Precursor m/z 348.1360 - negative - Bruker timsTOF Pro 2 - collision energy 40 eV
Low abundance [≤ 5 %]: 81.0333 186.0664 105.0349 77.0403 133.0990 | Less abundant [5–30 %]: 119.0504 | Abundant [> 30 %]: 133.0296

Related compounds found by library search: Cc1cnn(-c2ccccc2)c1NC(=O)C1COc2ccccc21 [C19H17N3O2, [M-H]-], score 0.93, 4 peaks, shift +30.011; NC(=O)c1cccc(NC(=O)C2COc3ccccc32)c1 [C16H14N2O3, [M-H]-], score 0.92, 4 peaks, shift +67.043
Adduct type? [M-H]-
Neutral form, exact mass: 349.1426
Formulas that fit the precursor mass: C13H24F4NO3P (+0.8 ppm), C20H19N3O3 (+1.8 ppm), C19H24ClNO3 (-3.4 ppm); 65 CHNOPSFCl formulas within 10 ppm
Formula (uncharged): C20H19N3O3
Deduced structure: COc1ccc(Cn2nccc2NC(=O)C2COc3ccccc32)cc1
